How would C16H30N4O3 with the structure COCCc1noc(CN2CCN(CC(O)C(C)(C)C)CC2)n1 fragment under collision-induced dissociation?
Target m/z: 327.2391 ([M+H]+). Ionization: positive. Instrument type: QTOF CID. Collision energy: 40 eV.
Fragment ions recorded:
- BIG PEAKS (above 30% of base peak): 98.084 [C5H10N2+]	143.118 [C7H15N2O+]	199.181 [C11H23N2O+]
- MID-SIZE PEAKS (5-30%): 70.065 [C4H8N+]	86.060 [C4H8NO+]	97.076 [C5H9N2+]	100.076 [C5H10NO+]	111.092 [C6H11N2+]	113.107 [C6H13N2+]	124.100 [C7H12N2+]	142.123 [C8H16NO+]	156.139 [C9H18NO+]
- SMALL PEAKS (below 5%): 125.107 [C7H13N2+]	181.171 [C11H21N2+]	184.157 [C10H20N2O+]	197.165 [C11H21N2O+]
Collision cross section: 177.2
